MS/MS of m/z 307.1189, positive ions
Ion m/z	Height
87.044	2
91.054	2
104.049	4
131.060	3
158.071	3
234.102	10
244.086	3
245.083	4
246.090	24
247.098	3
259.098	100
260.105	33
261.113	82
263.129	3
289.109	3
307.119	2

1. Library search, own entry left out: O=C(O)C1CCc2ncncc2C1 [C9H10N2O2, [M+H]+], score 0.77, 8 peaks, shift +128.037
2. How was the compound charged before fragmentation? [M+H]+
3. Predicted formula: C17H14N4O2
4. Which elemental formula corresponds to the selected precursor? C17H15N4O2+
5. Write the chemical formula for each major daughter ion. 261.113 C16H13N4+, 260.105 C16H12N4+, 259.098 C16H11N4+
6. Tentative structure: Cc1ccc(C(=O)O)cc1Nc1nccc(-c2cccnc2)n1
7. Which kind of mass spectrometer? Orbitrap ID-X
8. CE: NCE 60
